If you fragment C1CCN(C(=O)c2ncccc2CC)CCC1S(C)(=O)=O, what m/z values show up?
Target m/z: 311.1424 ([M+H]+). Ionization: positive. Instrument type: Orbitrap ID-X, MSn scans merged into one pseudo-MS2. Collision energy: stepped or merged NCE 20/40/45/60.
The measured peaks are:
strong (>30%): 106.0650 [C7H8N+] 124.0756 [C7H10NO+] 311.1427 [C15H23N2O3S+]
medium (5-30%): 51.0229 [C4H3+] 53.0385 [C4H5+] 77.0385 [C6H5+] 78.0337 [C5H4N+] 79.0541 [C6H7+] 95.0490 [C6H7O+] 96.0443 [C5H6NO+] 152.0705 231.1493 [C14H19N2O+]
weak (<5%): 79.0415 [C5H5N+] 80.0494 [C5H6N+] 105.0446 [C6H5N2+]
